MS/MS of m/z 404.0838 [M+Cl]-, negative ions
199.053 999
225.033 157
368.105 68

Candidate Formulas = C19H19N3O3S (-0.8 ppm), C27H15NO (-2.6 ppm), C11H18ClF6N5 (-3.0 ppm), C14H22F3N3OS2 (-3.4 ppm); 51 CHNOPSFCl formulas within 5 ppm
Formula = C19H19N3O3S
Smiles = CCNS(=O)(=O)c1ccc(NC(=O)Nc2cccc3ccccc23)cc1
Name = N-ethyl-4-[(naphthalen-1-ylcarbamoyl)amino]benzenesulfonamide
Instrument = Orbitrap ID-X
Collision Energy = NCE 20
